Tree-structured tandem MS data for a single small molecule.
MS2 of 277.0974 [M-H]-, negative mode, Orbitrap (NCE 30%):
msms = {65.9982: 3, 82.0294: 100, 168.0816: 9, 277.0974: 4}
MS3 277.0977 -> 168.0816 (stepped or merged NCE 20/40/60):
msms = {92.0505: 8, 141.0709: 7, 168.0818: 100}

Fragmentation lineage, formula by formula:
C17H13N2O2- -(C5H3NO2)-> C12H10N-
formula	C17H14N2O2
smiles	CC(O)=C(C#N)C(=O)Nc1ccc(-c2ccccc2)cc1
name	hDHODH-IN-1
